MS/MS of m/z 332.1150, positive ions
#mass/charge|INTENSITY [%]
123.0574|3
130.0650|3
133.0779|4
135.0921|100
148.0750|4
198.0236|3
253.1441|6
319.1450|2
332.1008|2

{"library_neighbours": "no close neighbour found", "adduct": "[M+Na]+", "neutral_mass": "309.1259", "formula": "C13H19N5O2S", "fragments": "135.0921 C8H11N2+", "groups": "sulfonamide, imidazole", "smiles": "Cc1nc(S(=O)(=O)NCc2cn3c(n2)CCCC3)cn1C", "instrument": "Bruker timsTOF Pro 2", "collision_energy": "40 eV", "ccs": "174.9"}
